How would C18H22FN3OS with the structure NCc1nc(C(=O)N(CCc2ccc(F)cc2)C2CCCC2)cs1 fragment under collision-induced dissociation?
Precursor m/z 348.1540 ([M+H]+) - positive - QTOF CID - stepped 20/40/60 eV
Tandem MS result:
348.1552;19 = C18H23FN3OS+
280.0918;100 = C13H15FN3OS+
263.0659;44 = C13H12FN2OS+
243.0593;32 = C13H11N2OS+
126.0016;19 = C5H4NOS+
123.0615;15 = C8H8F+
111.9862;23 = C4H2NOS+
98.0068;15
Collision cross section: 177.4
